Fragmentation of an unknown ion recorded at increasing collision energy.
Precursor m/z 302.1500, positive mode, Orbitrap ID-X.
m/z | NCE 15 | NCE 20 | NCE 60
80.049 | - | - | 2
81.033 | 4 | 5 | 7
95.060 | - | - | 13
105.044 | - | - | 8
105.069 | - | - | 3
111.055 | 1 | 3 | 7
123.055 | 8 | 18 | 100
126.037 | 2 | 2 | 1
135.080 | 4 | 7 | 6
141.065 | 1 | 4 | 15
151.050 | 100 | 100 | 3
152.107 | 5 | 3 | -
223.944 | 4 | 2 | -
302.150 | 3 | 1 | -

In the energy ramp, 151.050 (C7H7N2O2+) starts as the base peak and 123.055 (C6H7N2O+) ends as it.
1. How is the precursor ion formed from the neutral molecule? [M+H]+
2. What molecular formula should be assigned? C16H19N3O3
3. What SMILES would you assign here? COc1ccc(CCNC(=O)Cn2nc(C)ccc2=O)cc1
